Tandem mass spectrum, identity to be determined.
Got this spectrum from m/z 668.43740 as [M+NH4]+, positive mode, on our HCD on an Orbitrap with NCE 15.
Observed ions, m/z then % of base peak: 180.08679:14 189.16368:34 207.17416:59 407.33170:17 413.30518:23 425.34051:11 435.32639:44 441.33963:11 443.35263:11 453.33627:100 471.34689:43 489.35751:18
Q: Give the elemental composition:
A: C36H58O10
Q: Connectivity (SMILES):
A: CC1CCC2(C(=O)OC3OC(CO)C(O)C(O)C3O)CCC3(C)C(=CCC4C5(C)CCC(O)C(C)(CO)C5CCC43C)C2C1(C)O
Q: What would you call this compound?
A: Pedunculoside
